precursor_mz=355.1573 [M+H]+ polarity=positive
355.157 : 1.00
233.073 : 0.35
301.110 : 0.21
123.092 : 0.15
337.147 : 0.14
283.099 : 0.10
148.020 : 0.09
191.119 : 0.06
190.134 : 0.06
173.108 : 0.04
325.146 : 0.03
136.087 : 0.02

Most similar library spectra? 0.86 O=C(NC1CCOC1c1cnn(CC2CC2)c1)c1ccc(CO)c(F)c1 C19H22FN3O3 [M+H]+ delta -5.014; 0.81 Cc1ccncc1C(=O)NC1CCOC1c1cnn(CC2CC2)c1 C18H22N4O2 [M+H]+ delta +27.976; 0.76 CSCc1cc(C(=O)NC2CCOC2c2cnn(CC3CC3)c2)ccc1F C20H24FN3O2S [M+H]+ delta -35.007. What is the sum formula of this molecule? C19H19FN4O2. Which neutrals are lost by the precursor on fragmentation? H2O (water) to 337.147. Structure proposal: c1nn(CC2CC2)cc1C1OCCC1NC(=O)c1ccc(F)c(C#N)c1. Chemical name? 3-cyano-N-[(2R,3S)-2-[1-(cyclopropylmethyl)-1H-pyrazol-4-yl]oxolan-3-yl]-4-fluorobenzamide. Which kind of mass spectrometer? Bruker timsTOF Pro 2. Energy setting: 20 eV. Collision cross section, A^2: 194.9.
